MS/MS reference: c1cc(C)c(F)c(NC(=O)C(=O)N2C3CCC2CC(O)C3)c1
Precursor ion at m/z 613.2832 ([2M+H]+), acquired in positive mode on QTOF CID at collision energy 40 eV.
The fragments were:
93.0700/19 = C7H9+
110.0589/5 = C6H8NO+
136.0757/6 = C8H10NO+
154.0870/88
154.1240/2
307.1456/100 = C16H20FN2O3+
